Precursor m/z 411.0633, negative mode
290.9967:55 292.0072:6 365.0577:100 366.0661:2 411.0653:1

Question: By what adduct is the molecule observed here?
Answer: [M+HCOO]-
Question: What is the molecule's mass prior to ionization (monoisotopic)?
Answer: 366.0650
Question: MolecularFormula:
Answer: C16H16Cl2N4O2
Question: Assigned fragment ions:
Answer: 365.0577 C16H15Cl2N4O2-, 292.0072 C13H8Cl2N3O-
Question: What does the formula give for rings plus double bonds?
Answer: 10
Question: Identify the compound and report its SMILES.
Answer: Cc1noc2ncnc(N(CCCO)Cc3ccc(Cl)c(Cl)c3)c12
Question: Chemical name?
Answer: 3-{[(3,4-dichlorophenyl)methyl]({3-methyl-[1,2]oxazolo[5,4-d]pyrimidin-4-yl})amino}propan-1-ol
Question: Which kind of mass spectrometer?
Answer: Bruker timsTOF Pro 2
Question: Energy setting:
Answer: 20 eV
Question: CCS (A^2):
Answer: 192.3
